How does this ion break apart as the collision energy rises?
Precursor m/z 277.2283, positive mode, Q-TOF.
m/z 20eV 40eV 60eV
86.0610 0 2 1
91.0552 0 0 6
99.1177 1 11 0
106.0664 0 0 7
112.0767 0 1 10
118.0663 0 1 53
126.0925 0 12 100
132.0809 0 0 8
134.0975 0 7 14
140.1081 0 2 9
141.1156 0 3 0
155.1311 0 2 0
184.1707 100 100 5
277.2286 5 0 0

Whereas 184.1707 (C11H22NO+) is the most intense fragment under gentle conditions, 126.0925 (C7H12NO+) prevails under harsh ones.
Adduct	[M+H]+
Formula	C17H28N2O
Smiles	CCCC(C)(CC)C(=O)NCC(C)Nc1ccccc1
